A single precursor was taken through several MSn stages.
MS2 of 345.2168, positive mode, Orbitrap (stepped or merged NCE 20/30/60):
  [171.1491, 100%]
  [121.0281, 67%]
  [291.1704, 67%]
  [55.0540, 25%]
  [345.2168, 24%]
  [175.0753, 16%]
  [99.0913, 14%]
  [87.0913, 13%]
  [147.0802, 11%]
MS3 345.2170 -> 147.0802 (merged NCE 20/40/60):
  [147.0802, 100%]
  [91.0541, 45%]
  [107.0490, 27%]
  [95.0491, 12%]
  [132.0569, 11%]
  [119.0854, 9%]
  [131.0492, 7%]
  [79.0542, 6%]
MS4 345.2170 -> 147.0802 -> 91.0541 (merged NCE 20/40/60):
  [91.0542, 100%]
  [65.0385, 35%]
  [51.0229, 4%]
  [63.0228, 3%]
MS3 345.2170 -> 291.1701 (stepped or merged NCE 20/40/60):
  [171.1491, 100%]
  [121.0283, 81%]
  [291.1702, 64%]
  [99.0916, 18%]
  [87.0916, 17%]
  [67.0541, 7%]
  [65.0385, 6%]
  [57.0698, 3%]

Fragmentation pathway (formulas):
C20H29N2O3+ -(C10H18N2O2)-> C10H11O+ -(C3H4O)-> C7H7+
C20H29N2O3+ -(C4H6)-> C16H23N2O3+
Question: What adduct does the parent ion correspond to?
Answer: [M+H]+
Question: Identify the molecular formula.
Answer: C20H28N2O3
Question: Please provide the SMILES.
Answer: C1CC1COc1ccccc1C(=O)N1CCN(C2CCOCC2)CC1
